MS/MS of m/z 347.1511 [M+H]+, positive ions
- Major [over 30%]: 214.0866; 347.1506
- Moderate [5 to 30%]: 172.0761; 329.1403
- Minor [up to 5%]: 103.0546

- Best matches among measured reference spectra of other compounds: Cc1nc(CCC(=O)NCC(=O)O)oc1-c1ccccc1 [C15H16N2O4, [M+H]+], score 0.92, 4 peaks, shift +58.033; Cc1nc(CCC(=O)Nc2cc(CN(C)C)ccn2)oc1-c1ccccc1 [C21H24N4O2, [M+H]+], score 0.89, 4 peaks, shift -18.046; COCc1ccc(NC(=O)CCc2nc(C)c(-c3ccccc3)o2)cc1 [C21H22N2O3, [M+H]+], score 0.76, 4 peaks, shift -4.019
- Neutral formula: C20H18N4O2
- Fragment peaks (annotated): 329.1403 C20H17N4O+, 214.0866 C13H12NO2+, 172.0761 C11H10NO+
- Structural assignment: C(CC(=O)Nc1ccc2c[nH]nc2c1)c1nc(C)c(-c2ccccc2)o1
- MS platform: Bruker timsTOF Pro 2
- Energy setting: 20 eV
- Collision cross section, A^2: 192.2
